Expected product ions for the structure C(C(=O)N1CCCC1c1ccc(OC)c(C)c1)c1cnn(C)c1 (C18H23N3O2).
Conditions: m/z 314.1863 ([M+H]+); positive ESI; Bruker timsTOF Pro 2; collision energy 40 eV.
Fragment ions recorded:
| m/z | rel. int. | ion |
|---|---|---|
| 70.0652 | 49 | C4H8N+ |
| 95.0608 | 98 | C5H7N2+ |
| 105.0703 | 39 | C8H9+ |
| 119.0857 | 8 | C9H11+ |
| 121.0651 | 22 | C8H9O+ |
| 123.0556 | 42 | C6H7N2O+ |
| 128.0618 | 10 | C10H8+ |
| 129.0692 | 8 | C10H9+ |
| 133.0653 | 18 | C9H9O+ |
| 135.0807 | 19 | C9H11O+ |
| 143.0859 | 12 | C11H11+ |
| 144.0937 | 11 | C11H12+ |
| 145.0653 | 20 | C10H9O+ |
| 147.0804 | 10 | C10H11O+ |
| 160.0886 | 70 | C9H10N3+ |
| 175.1122 | 100 | C12H15O+ |
